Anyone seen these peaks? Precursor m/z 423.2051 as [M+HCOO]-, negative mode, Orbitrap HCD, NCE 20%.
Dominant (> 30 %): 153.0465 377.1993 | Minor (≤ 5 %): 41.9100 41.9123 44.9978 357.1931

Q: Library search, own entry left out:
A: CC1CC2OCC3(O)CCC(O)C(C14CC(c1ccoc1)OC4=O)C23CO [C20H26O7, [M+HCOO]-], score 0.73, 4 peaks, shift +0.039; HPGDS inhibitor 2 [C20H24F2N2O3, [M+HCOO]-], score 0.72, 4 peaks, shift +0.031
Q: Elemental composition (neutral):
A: C19H27FN4O3
Q: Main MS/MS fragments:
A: 377.1993 C19H26FN4O3-; 153.0465 C7H6FN2O-
Q: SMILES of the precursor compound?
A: NC(=O)c1ccc(F)c(NC(=O)NCC2(N3CCOCC3)CCCCC2)c1
